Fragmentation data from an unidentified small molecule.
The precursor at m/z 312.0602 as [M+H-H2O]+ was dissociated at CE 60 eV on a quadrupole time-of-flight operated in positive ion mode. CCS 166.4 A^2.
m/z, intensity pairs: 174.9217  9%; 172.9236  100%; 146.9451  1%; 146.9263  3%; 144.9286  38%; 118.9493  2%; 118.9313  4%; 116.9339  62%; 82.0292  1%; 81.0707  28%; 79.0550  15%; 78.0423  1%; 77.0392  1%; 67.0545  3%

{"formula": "C14H20BrNO3", "smiles": "CC(O)(CNC(=O)c1coc(Br)c1)C1CCCCC1"}
